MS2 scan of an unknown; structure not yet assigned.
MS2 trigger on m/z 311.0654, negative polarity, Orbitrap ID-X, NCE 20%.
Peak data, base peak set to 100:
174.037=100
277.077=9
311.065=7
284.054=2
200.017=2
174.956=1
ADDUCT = [M-H]-
FRAGMENTS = 174.037 C10H8NS-
FORMULA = C17H13FN2OS
RDBE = 12
SMILES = c1cc(NC(=O)c2cc(-c3ccccc3)sc2N)ccc1F
